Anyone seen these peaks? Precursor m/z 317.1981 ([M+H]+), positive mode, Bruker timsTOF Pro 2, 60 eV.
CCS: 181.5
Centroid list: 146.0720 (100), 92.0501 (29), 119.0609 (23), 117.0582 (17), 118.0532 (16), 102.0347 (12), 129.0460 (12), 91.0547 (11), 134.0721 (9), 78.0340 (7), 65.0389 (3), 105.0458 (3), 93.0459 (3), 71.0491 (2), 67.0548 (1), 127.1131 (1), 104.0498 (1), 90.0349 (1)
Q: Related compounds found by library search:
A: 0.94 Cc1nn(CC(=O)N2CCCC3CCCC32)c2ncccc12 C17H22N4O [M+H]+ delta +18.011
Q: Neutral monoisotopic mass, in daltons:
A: 316.1899
Q: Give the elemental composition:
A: C17H24N4O2
Q: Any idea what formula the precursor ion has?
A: C17H25N4O2+
Q: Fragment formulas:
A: 146.0720 C8H8N3+, 134.0721 C7H8N3+, 129.0460 C8H5N2+, 92.0501 C6H6N+, 91.0547 C7H7+, 78.0340 C5H4N+, 65.0389 C5H5+
Q: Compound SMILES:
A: Cc1nn(CC(=O)NC(C)(C)C2CCCCO2)c2ncccc12
